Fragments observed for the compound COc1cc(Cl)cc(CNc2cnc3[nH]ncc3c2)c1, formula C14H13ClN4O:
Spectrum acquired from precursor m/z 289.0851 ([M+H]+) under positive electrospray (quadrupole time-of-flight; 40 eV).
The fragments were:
289.0858|73 (C14H14ClN4O+)
273.0541|44 (C13H10ClN4O+)
155.0263|934 (C8H8ClO+)
141.0107|130 (C7H6ClO+)
134.0590|999 (C8H8NO+)
125.0157|300 (C7H6Cl+)
120.0561|56 (C6H6N3+)
107.0482|374 (C7H7O+)
106.0407|39
98.9999|45 (C5H4Cl+)
91.0546|188 (C7H7+)
89.0393|81 (C7H5+)
Collision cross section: 172.0
